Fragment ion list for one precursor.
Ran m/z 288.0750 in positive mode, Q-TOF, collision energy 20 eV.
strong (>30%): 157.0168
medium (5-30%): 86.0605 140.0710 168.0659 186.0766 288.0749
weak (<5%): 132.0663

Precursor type [M+H]+; M(neutral) = 288.0750 - 1.0073 = 287.0677 Da.
My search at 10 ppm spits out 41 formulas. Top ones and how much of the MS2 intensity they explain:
C11H14ClN3O4 +1.5 ppm, 100%
C10H14N3O5P +2.1 ppm, 100%
C9H13N5O4S -3.8 ppm, 100%
C12H9N5O4 +7.9 ppm, 100%
Equal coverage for C11H14ClN3O4 and C12H9N5O4 in the MS/MS; the formula we report is C11H14ClN3O4 (+1.5 ppm, RDBE 6).
Candidate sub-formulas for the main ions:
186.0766 C8H12NO4+, loss of C3H3ClN2
168.0659 C8H10NO3+, loss of C3H5ClN2O
157.0168 C6H6ClN2O+, loss of C5H9NO3
140.0710 C7H10NO2+, loss of C4H5ClN2O2
86.0605 C4H8NO+, loss of C7H7ClN2O3
Fragment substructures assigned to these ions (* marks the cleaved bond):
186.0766 *CCC(=O)N1CCOCC1C(=O)O
168.0659 *CCC(=O)N1CCOCC1C(*)=O
157.0168 *C(=O)CCn1cc(Cl)cn1
140.0710 *CCC(=O)N1CCOCC1*
Formula C11H14ClN3O4 - structure O=C(CCn1cc(Cl)cn1)N1CCOCC1C(=O)O.
